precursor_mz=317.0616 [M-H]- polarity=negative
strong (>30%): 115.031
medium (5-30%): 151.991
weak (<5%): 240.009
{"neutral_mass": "318.0684", "candidate_formulas": "C12H21ClF2OS2 (-0.5 ppm), C15H12ClFN4O (+1.6 ppm), C10H20FO6PS (-4.2 ppm); 79 CHNOPSFCl formulas within 10 ppm", "formula": "C15H12ClFN4O", "rdbe": "11", "smiles": "CCn1nnc2cc(C(=O)Nc3cccc(Cl)c3F)ccc21", "instrument": "Bruker timsTOF Pro 2", "collision_energy": "60 eV", "ccs": "174.5"}
